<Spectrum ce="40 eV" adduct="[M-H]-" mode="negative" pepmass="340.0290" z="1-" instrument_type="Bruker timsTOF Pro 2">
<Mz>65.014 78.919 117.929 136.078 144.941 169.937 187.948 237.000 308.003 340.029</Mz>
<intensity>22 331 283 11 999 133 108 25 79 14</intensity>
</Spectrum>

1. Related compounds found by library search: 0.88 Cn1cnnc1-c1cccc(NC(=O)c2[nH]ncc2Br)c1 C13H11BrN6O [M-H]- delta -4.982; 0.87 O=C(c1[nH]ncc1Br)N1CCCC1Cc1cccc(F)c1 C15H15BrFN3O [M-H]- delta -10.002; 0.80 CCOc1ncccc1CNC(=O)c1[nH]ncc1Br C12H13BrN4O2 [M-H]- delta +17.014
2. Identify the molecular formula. C13H16BrN3O3
3. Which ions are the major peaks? 308.003 C12H11BrN3O2-, 187.948 C4H3BrN3O-, 169.937 C4HBrN3-, 144.941 C3H2BrN2-, 78.919 Br-
4. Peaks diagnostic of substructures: 78.919 = bromide
5. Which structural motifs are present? ester; amide; methoxy; pyrazole; aryl bromide
6. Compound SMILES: COC(=O)C1C2CCC(C2)C1NC(=O)c1[nH]ncc1Br
